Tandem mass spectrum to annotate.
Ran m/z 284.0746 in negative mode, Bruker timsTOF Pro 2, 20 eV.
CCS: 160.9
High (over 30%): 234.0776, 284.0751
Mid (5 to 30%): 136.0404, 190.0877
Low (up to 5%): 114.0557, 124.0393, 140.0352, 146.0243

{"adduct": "[M-H]-", "formula": "C13H13F2NO4", "smiles": "O=C(NCC1(C(=O)O)CC1)c1ccccc1OC(F)F"}
